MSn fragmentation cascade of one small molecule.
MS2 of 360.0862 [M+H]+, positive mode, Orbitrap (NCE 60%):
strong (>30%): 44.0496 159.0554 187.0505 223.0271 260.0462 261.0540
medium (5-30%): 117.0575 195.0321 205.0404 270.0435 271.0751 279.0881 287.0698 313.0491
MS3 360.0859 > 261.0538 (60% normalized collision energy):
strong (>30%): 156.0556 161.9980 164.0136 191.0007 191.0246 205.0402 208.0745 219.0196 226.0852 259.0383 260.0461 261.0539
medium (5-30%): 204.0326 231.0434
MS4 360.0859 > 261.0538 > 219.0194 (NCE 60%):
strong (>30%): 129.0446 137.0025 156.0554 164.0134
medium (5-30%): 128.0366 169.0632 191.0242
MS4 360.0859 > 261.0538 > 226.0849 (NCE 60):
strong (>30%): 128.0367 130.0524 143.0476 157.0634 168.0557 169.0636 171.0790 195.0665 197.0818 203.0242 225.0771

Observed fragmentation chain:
C16H15ClN5O3+ -(C4H5NO2)-> C12H10ClN4O+ -(C2H4N)-> C10H6ClN3O+
C16H15ClN5O3+ -(C4H5NO2)-> C12H10ClN4O+ -(Cl)-> C12H10N4O+
1. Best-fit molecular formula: C16H14ClN5O3
2. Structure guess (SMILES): NC(=O)c1ccc(NC(=O)c2ccc(Cl)c(N3CCNC3=O)c2)cn1
